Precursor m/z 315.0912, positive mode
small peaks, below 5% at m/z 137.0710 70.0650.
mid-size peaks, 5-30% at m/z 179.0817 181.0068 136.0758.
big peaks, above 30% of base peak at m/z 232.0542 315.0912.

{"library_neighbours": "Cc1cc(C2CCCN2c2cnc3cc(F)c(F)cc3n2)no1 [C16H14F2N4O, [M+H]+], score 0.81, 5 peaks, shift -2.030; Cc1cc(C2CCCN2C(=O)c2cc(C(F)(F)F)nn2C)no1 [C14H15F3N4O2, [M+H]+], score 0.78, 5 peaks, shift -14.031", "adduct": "[M+H]+", "formula": "C15H14N4O2S", "precursor_ion": "C15H15N4O2S+", "fragments": "232.0542 C11H10N3OS+, 179.0817 C9H11N2O2+, 136.0758 C8H10NO+", "smiles": "Cc1cc(C2CCCN2C(=O)c2nc3cccnc3s2)no1", "instrument": "Orbitrap ID-X", "collision_energy": "NCE 15"}
